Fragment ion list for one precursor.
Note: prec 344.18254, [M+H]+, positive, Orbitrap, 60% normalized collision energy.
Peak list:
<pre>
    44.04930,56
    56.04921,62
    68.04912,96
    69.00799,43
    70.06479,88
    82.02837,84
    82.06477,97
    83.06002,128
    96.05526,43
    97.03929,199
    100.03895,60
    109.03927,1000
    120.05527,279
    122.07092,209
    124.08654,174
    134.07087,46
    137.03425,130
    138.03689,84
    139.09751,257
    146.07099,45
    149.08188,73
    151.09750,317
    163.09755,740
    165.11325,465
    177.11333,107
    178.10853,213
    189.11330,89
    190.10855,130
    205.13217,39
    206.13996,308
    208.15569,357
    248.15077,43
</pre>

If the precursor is [M+H]+, then M = 344.18254 - 1.0073 = 343.1753 Da.
At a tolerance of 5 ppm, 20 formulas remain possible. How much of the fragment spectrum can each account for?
C16H29N3OS2 +0.2 ppm, 44%
C16H21N7O2 -1.2 ppm, 99%
C15H25N3O6 +2.7 ppm, 47%
C13H22FN7O3 -4.5 ppm, 99%
Tied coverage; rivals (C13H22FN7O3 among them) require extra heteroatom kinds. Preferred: C16H21N7O2, -1.2 ppm, RDBE 10.
Reading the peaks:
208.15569 C10H18N5+, loss of C6H4N2O2
165.11325 C8H13N4+, loss of C8H9N3O2
163.09755 C8H11N4+, loss of C8H11N3O2
151.09750 C7H11N4+, loss of C9H11N3O2
109.03927 C5H5N2O+, loss of C11H17N5O
The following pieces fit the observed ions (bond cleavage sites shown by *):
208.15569 *N1CCN(c2ccc(N(C)C)nn2)CC1
109.03927 *COc1ncccn1
Solution: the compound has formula C16H21N7O2 and SMILES CN(C)c1ccc(N2CCN(C(=O)COc3ncccn3)CC2)nn1.
